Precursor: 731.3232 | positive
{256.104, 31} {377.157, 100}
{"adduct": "[2M+Na]+", "formula": "C17H21F3N4O", "precursor_ion": "C34H42F6N8NaO2+", "instrument": "Bruker timsTOF Pro 2", "collision_energy": "stepped 20/40/60 eV", "ccs": "247.5"}
